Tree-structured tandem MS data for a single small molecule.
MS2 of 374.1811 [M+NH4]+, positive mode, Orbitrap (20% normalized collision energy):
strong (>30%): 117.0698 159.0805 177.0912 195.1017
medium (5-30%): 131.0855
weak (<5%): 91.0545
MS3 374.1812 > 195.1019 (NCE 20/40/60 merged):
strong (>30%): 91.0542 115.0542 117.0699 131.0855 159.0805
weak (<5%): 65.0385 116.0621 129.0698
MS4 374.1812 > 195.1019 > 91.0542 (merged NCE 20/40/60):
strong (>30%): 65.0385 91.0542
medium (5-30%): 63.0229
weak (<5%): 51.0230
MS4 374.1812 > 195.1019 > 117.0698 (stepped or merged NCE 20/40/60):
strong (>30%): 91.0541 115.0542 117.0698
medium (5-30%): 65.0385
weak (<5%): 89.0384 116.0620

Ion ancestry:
C17H28NO8+ -(C6H13NO5)-> C11H15O3+ -(C4H8O3)-> C7H7+
C17H28NO8+ -(C6H13NO5)-> C11H15O3+ -(C2H6O3)-> C9H9+
FORMULA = C17H24O8
SMILES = c1ccc(CCC(CC(=O)O)OC2OC(CO)C(O)C(O)C2O)cc1
NAME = (3R)-5-phenyl-3-[(2R,3R,4S,5S,6R)-3,4,5-trihydroxy-6-(hydroxymethyl)oxan-2-yl]oxypentanoic acid
